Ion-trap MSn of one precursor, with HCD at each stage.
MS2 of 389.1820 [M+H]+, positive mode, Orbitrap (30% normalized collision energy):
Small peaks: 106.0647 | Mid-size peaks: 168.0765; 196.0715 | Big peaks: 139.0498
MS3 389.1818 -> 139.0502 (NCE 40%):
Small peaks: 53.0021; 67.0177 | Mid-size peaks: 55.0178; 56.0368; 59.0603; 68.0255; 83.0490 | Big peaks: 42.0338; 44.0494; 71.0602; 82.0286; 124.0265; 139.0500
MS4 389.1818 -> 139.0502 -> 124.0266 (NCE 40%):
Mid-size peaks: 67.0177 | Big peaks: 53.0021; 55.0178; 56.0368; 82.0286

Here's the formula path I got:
C19H25N4O5+ -(C13H18N2O3)-> C6H7N2O2+ -(CH3)-> C5H4N2O2+
formula	C19H24N4O5
smiles	Cn1cc(C(=O)NCC(=O)Nc2ccc(C(=O)OCCCC)cc2)c(OC)n1
